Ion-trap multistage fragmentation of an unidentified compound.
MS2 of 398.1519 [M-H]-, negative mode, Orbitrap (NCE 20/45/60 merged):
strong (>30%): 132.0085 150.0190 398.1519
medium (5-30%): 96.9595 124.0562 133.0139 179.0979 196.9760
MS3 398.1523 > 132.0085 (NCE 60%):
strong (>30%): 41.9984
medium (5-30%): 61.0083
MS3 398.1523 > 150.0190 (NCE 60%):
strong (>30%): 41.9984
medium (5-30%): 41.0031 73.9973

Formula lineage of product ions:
C21H21FN3O4- -(C14H19FN2O2)-> C7H2NO2-
C21H21FN3O4- -(C14H17FN2O)-> C7H4NO3-
What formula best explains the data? C21H22FN3O4. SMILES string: CC1(C)Oc2ccc(NC(=O)C(=O)N3CCN(c4ccc(F)cc4)CC3)cc2O1.
